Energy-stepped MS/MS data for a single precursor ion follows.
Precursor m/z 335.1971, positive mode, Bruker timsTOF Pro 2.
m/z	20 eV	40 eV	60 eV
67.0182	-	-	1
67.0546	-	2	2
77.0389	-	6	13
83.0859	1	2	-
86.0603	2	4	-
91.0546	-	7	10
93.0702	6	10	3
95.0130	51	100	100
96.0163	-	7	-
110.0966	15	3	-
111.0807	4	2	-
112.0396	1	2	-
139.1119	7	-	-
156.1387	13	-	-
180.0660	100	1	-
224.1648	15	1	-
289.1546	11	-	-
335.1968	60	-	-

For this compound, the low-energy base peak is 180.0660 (C9H10NO3+) and the high-energy base peak is 95.0130 (C5H3O2+).
How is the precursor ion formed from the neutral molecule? [M+H]+
Major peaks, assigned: 289.1546 C16H21N2O3+; 224.1648 C13H22NO2+; 180.0660 C9H10NO3+; 156.1387 C9H18NO+; 110.0966 C7H12N+; 95.0130 C5H3O2+; 91.0546 C7H7+; 77.0389 C6H5+
So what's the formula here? C18H26N2O4
Report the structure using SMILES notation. CCOC1CC(NC(=O)CCCNC(=O)c2ccco2)C12CCC2
